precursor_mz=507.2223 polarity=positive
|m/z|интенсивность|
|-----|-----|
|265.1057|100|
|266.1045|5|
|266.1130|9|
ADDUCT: [2M+Na]+
FORMULA: C13H14N4O
FRAGMENTS: 265.1057 C13H14N4NaO+
INSTRUMENT: Bruker timsTOF Pro 2
COLLISION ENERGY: 40 eV
CCS: 241.0
